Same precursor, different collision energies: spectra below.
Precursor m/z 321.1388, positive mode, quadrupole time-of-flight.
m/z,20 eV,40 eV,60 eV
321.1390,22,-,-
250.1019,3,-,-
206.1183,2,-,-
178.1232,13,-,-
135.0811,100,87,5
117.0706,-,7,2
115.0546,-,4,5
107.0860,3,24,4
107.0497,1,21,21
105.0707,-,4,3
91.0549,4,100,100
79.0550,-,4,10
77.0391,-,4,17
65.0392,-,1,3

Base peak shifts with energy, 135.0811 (C9H11O+) first, then 91.0549 (C7H7+) at the top of the ramp.
{"adduct": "[M+H]+", "fragments": "178.1232 C11H16NO+; 135.0811 C9H11O+; 107.0860 C8H11+; 107.0497 C7H7O+; 91.0549 C7H7+; 79.0550 C6H7+; 77.0391 C6H5+", "formula": "C15H20N4O2S", "smiles": "c1(OCC)ccccc1CN(C)CC(=O)Nc1nnc(C)s1", "name": "2-{[(2-ethoxyphenyl)methyl](methyl)amino}-N-(5-methyl-1,3,4-thiadiazol-2-yl)acetamide"}
